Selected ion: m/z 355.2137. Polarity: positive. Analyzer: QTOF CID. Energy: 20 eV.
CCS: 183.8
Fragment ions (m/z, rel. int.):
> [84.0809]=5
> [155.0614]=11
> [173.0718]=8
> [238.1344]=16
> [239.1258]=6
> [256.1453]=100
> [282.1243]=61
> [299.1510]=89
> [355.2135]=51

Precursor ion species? [M+H]+
What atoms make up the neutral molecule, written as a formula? C20H26N4O2
Precursor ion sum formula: C20H27N4O2+
Can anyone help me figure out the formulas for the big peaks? 299.1510 C16H19N4O2+; 282.1243 C16H16N3O2+; 256.1453 C15H18N3O+; 238.1344 C15H16N3+; 155.0614 C10H7N2+
Losses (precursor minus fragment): C4H8 (butene) to 299.1510
Substructure-indicative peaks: 84.0809 = tetrahydropyridinium (piperidine type)
SMILES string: CC(C)(C)NC(=O)N1CCC(NC(=O)c2nccc3ccccc23)CC1
Give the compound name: N-[1-(tert-butylcarbamoyl)piperidin-4-yl]isoquinoline-1-carboxamide
